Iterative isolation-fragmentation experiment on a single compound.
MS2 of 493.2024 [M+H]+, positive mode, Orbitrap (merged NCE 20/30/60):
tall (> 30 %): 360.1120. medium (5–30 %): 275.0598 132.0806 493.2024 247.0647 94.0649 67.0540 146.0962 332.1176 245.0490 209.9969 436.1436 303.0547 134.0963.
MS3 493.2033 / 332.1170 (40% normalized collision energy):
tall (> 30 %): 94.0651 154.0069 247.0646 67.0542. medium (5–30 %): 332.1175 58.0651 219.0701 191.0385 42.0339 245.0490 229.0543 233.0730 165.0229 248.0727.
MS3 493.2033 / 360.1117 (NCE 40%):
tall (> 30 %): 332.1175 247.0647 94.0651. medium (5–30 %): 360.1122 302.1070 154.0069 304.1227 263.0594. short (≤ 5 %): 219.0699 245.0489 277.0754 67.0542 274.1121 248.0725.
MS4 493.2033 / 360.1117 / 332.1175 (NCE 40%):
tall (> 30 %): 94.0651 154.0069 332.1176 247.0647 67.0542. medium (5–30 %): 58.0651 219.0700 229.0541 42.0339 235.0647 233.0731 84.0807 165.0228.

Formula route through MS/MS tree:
C25H29N6O3S+, minus C10H11NO gives C15H18N5O2S+
C25H29N6O3S+, minus C9H11N gives C16H18N5O3S+, minus CO gives C15H18N5O2S+
1. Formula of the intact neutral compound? C25H28N6O3S
2. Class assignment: Organoheterocyclic compounds > Tetrahydroisoquinolines
3. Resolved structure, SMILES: O=C(NC1CC1)C1CCCN(c2nc3ncn(CC(=O)N4CCc5ccccc5C4)c(=O)c3s2)C1
